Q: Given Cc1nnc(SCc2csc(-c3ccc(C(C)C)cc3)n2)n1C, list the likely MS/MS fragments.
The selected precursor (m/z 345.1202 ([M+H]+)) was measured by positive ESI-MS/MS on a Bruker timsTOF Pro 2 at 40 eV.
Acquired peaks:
70.9958   7 / 146.0971   45
147.0270   2 / 174.0378   6
201.0610   5 / 216.0848   100
Collision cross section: 184.8
